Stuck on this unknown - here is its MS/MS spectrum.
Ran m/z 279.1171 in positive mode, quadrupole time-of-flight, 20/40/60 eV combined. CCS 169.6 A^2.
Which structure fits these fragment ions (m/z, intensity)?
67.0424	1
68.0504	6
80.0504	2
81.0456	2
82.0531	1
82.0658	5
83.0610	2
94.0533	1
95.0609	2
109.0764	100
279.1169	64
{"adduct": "[M+H]+", "fragments": "109.0764 C6H9N2+", "formula": "C14H18N2O2S", "name": "4-[2-(3,4-dimethylbenzenesulfonyl)ethyl]-1-methyl-1H-pyrazole", "smiles": "Cc1ccc(S(=O)(=O)CCc2cnn(C)c2)cc1C"}
